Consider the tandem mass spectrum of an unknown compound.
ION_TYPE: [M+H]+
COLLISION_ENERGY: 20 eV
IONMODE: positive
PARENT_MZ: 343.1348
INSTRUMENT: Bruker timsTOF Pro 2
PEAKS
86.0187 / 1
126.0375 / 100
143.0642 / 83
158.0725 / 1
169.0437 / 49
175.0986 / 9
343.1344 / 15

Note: [M+H]+ assumed; M = 343.1348 - 1.0073 = 342.1275 Da.
72 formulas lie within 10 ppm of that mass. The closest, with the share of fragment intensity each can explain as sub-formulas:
C13H19FN6O2S +0.3 ppm, 100%
C14H25Cl2FN2O2 -0.5 ppm, 100%
C16H18N6OS +3.6 ppm, 100%
Result: C16H18N6OS (+3.6 ppm, RDBE 11). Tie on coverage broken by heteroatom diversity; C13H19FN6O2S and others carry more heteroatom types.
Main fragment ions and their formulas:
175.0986 C9H11N4+, loss of C7H8N2OS
169.0437 C7H9N2OS+, loss of C9H10N4
143.0642 C6H11N2S+, loss of C10H8N4O
126.0375 C6H8NS+, loss of C10H11N5O
Which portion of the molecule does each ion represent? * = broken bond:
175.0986 *NCc1cccc(-n2cncn2)c1
169.0437 *C(=O)NCc1nc(C)c(C)s1
143.0642 *NCc1nc(C)c(C)s1
126.0375 *Cc1nc(C)c(C)s1
In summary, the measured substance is Cc1nc(CNC(=O)NCc2cccc(-n3cncn3)c2)sc1C, of composition C16H18N6OS.
